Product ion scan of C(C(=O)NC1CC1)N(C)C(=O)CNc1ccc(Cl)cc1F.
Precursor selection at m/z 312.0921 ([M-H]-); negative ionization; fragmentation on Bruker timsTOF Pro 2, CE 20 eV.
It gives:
strong (>30%): 221.0490 144.0026
medium (5-30%): 312.0947 292.0859 241.0537 235.0288 229.0549 207.0329 183.9972 178.0052 151.0064 127.0880
weak (<5%): 255.0322 191.0368 128.9923
